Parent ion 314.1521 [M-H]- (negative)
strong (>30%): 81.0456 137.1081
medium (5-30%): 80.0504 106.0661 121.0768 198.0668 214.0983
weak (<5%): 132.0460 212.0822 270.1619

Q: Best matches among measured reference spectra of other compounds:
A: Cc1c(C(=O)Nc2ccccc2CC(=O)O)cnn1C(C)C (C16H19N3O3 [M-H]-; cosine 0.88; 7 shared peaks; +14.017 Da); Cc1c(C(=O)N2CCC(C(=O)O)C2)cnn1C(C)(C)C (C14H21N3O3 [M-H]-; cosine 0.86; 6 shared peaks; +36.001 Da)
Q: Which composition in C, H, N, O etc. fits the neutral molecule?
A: C17H21N3O3
Q: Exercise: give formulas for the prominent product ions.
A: 214.0983 C12H12N3O-; 198.0668 C11H8N3O-; 137.1081 C8H13N2-; 121.0768 C7H9N2-; 81.0456 C4H5N2-
Q: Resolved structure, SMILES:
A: Cc1c(C(=O)Nc2ccccc2CC(=O)O)cnn1C(C)(C)C
Q: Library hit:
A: 2-[2-(1-tert-butyl-5-methyl-1H-pyrazole-4-amido)phenyl]acetic acid
Q: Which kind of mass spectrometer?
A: Bruker timsTOF Pro 2
Q: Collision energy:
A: 40 eV
Q: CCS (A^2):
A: 253.4
